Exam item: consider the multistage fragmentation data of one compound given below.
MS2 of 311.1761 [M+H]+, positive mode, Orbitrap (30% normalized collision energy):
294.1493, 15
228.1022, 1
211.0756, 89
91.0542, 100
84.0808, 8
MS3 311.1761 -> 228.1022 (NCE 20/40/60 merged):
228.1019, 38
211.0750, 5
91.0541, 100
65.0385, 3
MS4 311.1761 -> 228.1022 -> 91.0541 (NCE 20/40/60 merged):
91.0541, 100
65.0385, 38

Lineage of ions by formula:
C19H23N2O2+ -(C5H9N)-> C14H14NO2+ -(C7H7NO2)-> C7H7+
Molecular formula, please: C19H22N2O2. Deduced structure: NC1(CNC(=O)c2ccc(OCc3ccccc3)cc2)CCC1.
